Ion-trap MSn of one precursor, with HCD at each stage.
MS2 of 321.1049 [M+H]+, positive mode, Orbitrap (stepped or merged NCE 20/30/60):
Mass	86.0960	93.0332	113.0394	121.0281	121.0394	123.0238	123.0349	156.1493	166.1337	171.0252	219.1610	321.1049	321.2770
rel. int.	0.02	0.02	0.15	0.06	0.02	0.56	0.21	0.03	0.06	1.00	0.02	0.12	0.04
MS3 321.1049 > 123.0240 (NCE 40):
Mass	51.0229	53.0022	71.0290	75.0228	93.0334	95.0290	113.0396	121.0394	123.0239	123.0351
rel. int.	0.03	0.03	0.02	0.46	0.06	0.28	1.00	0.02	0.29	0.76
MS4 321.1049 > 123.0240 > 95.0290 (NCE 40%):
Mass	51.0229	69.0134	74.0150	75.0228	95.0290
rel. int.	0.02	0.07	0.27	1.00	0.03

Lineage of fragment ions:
C16H15F2N2O3+ -(C9H11FN2O2)-> C7H4FO+ -(CO)-> C6H4F+
Q: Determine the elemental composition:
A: C16H14F2N2O3
Q: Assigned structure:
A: c1cnc2c(c1)N(C(=O)c1ccccc1OC(F)F)CC(C)O2
